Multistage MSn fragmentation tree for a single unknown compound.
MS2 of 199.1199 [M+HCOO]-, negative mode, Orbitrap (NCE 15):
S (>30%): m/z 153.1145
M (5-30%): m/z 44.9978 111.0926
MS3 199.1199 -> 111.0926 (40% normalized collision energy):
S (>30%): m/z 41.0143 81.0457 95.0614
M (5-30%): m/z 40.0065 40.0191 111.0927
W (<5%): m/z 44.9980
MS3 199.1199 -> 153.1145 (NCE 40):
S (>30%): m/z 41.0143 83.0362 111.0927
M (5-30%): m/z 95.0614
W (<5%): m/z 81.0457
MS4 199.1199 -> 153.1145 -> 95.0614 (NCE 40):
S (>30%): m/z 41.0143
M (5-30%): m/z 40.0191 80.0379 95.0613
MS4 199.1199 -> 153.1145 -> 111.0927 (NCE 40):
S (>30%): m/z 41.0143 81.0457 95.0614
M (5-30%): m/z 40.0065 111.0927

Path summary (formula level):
C8H15N4O2- -(C2H4N2O2)-> C6H11N2-
C8H15N4O2- -(CH2O2)-> C7H13N4- -(C2H6N2)-> C5H7N2-
C8H15N4O2- -(CH2O2)-> C7H13N4- -(CH2N2)-> C6H11N2-
Formula	C7H14N4
Class	Organic nitrogen compounds > Organonitrogen compounds > Guanidines
Smiles	CCC(C)(C)N=C(N)NC#N
Name	Guancydine
